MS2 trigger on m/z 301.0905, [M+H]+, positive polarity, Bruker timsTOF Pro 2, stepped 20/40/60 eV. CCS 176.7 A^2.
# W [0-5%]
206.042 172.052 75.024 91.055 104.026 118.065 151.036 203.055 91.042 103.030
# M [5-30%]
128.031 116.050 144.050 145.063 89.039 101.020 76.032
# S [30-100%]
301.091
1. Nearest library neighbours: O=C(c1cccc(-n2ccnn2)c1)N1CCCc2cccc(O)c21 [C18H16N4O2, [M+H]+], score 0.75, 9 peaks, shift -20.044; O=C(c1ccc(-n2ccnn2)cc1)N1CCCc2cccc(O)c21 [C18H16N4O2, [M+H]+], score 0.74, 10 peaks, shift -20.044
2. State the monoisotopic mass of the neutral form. 300.0823
3. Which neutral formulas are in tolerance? C10H22ClN2O2PS (+1.4 ppm), C10H16N6OS2 (+1.7 ppm), C15H10F2N4O (+3.2 ppm), C13H16O8 (-4.3 ppm), C9H12N6O6 (+4.6 ppm); 49 CHNOPSFCl formulas within 10 ppm
4. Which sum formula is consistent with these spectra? C15H10F2N4O
5. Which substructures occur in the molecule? amide; benzene ring; aryl fluoride
6. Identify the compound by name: N-(2,4-difluorophenyl)-3-(1H-1,2,3-triazol-1-yl)benzamide
7. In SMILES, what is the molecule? O=C(Nc1ccc(F)cc1F)c1cccc(-n2ccnn2)c1
